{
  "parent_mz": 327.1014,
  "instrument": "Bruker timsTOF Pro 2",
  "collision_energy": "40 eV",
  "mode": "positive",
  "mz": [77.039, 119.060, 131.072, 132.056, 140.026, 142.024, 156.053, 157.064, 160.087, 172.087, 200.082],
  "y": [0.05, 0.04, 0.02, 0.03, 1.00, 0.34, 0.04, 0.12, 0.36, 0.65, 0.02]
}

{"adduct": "[M+H]+", "formula": "C17H15ClN4O", "rdbe": "12", "smiles": "CN(c1ccc(C#N)cn1)C1CCN(c2ccccc2Cl)C1=O"}
